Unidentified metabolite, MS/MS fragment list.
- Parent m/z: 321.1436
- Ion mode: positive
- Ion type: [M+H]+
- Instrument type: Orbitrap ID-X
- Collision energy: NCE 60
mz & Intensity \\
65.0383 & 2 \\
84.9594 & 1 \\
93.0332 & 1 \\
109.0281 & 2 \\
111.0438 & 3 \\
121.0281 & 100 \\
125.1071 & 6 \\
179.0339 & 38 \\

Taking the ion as [M+H]+, the neutral mass is 321.1436 - 1.0073 = 320.1363 Da.
Neutral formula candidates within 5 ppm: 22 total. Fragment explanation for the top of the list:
C10H21N6O4P +0.4 ppm, 99%
C9H17FN8O4 +2.0 ppm, 75%
C16H20N2O5 -2.8 ppm, 99%
C14H19F3N2O3 +4.8 ppm, 75%
C9H20N8O3S -4.9 ppm, 99%
Tie-break: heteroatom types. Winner C16H20N2O5 (-2.8 ppm, RDBE 8); runner-up C10H21N6O4P needs more element kinds.
Interpreting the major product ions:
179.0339 C9H7O4+, loss of C7H14N2O
125.1071 C7H13N2+, loss of C9H8O5
121.0281 C7H5O2+, loss of C9H16N2O3
Fragment-to-structure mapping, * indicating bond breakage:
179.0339 *C(=O)c1ccc(OCC(=O)O)cc1
121.0281 *Oc1ccc(C(*)=O)cc1
Record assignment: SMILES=NC(=O)C1CCCC(NC(=O)c2ccc(OCC(=O)O)cc2)C1; formula=C16H20N2O5
